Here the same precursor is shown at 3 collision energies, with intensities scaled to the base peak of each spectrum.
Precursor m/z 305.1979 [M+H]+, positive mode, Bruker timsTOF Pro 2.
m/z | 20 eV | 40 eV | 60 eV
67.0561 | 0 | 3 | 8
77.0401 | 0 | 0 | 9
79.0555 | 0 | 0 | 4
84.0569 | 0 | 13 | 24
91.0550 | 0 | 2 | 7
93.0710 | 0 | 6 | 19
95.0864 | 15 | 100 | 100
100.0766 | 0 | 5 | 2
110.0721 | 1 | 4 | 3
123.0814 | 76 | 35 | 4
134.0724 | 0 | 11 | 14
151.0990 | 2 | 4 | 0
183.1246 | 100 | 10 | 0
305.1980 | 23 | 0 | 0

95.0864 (C7H11+) becomes the base peak at high energy, while 183.1246 (C8H15N4O+) holds that role at low energy.
FRAGMENTS: 183.1246 C8H15N4O+; 134.0724 C7H8N3+; 123.0814 C8H11O+; 95.0864 C7H11+; 93.0710 C7H9+; 84.0569 C3H6N3+
FORMULA: C16H24N4O2
SMILES: COC1CC(c2nc(C)n[nH]2)N(C(=O)C(C)=C2CCCC2)C1
NAME: 2-cyclopentylidene-1-[(2S,4R)-4-methoxy-2-(3-methyl-1H-1,2,4-triazol-5-yl)pyrrolidin-1-yl]propan-1-one
